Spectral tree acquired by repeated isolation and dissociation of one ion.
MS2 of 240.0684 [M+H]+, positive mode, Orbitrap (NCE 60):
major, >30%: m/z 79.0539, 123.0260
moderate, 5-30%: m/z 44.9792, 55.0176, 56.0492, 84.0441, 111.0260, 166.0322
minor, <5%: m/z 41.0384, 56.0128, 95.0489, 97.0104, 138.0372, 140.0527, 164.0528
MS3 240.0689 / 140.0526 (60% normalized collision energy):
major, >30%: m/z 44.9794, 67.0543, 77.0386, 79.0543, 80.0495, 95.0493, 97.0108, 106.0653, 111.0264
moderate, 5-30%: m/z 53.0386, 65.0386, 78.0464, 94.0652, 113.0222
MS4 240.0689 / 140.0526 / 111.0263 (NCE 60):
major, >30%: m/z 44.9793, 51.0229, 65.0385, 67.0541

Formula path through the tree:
C11H14NO3S+, minus C4H4O3 gives C7H10NS+, minus CH3N gives C6H7S+
FORMULA	C11H13NO3S
SMILES	O=C(O)CCC(=O)N1CCc2sccc2C1
NAME	4-oxo-4-{4H,5H,6H,7H-thieno[3,2-c]pyridin-5-yl}butanoic acid
